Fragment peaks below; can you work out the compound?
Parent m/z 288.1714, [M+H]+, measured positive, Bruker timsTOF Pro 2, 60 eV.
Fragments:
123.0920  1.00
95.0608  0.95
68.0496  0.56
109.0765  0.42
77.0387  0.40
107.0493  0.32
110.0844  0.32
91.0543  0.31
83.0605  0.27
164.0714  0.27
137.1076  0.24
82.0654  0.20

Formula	C16H21N3O2
Groups	carboxylic acid; aniline nitrogen; benzene ring; pyrazole
Smiles	Cc1cc(C(=O)O)ccc1NCc1cn(C)nc1C(C)C
